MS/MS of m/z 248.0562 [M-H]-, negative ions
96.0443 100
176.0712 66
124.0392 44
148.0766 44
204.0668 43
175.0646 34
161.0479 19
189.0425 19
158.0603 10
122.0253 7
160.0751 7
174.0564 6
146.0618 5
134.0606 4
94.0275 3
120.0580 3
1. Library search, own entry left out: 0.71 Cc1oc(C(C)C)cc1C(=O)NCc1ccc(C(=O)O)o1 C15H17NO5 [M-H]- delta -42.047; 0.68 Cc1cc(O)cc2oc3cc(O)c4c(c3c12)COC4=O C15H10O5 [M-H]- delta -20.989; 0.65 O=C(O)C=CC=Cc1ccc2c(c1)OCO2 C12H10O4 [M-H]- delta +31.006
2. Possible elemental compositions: C12H11NO5 (-1.0 ppm), C9H12FNO6 (-5.6 ppm), C8H12F5NS (+9.7 ppm); 18 CHNOPSFCl formulas within 10 ppm
3. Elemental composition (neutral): C12H11NO5
4. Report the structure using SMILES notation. Cc1occc1C(=O)NCc1ccc(C(=O)O)o1
5. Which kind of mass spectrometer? Bruker timsTOF Pro 2
6. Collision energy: 20/40/60 eV combined
7. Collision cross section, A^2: 175.9
